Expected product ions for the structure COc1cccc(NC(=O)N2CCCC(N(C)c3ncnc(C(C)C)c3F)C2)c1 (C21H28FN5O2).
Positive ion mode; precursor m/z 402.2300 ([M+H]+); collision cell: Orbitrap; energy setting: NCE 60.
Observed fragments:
high	84.0804 [C5H10N+]	170.1087 [C8H13FN3+]
mid	56.0492 [C3H6N+]	155.0851	279.1624 [C14H20FN4O+]
low	55.0539 [C4H7+]	67.0538 [C5H7+]	264.1383
